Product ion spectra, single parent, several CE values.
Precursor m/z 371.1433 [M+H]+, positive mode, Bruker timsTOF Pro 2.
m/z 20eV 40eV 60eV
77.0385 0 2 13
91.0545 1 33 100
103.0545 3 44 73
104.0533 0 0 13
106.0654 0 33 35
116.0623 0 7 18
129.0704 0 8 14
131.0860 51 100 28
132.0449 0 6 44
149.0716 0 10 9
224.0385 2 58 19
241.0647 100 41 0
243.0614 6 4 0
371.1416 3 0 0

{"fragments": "224.0385 C10H10NO3S+; 132.0449 C8H6NO+; 131.0860 C10H11+; 129.0704 C10H9+; 116.0623 C9H8+; 106.0654 C7H8N+; 103.0545 C8H7+; 91.0545 C7H7+", "formula": "C20H22N2O3S", "smiles": "O=C(NC1(c2ccccc2)CCC1)c1ccc(N2CCCS2(=O)=O)cc1"}
